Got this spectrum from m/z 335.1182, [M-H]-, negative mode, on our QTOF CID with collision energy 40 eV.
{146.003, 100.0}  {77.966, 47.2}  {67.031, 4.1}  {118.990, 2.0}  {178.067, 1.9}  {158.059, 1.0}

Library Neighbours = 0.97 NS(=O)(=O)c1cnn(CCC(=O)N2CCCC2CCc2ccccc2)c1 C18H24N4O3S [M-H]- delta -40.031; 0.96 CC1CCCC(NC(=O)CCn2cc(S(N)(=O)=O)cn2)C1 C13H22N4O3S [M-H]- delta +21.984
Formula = C15H20N4O3S
Precursor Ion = C15H19N4O3S-
Fragments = 146.003 C3H4N3O2S-, 77.966 NO2S-, 67.031 C3H3N2-
Rdbe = 8
Smiles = C(NC(=O)CCn1cc(S(N)(=O)=O)cn1)C(C)c1ccccc1
